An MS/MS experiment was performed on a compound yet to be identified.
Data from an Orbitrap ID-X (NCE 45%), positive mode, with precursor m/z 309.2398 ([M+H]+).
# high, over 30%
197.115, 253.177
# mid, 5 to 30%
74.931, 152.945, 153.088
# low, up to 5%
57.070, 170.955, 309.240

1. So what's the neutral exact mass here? 308.2325
2. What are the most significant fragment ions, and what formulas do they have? 253.177 C11H21N6O+, 197.115 C7H13N6O+, 57.070 C4H9+
3. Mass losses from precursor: C4H8 (butene) to 253.177
4. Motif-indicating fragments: 57.070 = butyl cation
5. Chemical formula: C15H28N6O
6. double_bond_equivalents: 5
7. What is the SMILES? CCC(C)Nc1nc(NC(C)(C)C)nc(N2CCOCC2)n1
